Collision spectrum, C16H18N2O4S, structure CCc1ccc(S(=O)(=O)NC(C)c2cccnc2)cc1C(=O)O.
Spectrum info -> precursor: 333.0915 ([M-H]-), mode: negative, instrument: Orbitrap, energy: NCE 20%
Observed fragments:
'184.0433' '100.0' C8H10NO2S-
'289.1016' '39.2' C15H17N2O2S-
'333.0913' '18.2' C16H17N2O4S-
'185.0384' '7.6' C7H9N2O2S-
'180.0774' '3.6'
'156.0119' '3.2' C6H6NO2S-
